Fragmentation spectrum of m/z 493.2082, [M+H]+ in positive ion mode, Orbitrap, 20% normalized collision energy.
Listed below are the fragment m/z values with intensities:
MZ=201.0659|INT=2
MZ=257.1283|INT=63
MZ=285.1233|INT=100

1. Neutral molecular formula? C26H28N4O6
2. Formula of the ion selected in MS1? C26H29N4O6+
3. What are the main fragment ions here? 257.1283 C15H17N2O2+
4. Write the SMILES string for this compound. CCCCOc1ccc(-c2ccc(=O)n(Cc3nc(-c4cc(OC)c(OC)c(OC)c4)no3)n2)cc1
5. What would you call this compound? 6-(4-BUTOXYPHENYL)-2-{[3-(3,4,5-TRIMETHOXYPHENYL)-1,2,4-OXADIAZOL-5-YL]METHYL}-2,3-DIHYDROPYRIDAZIN-3-ONE
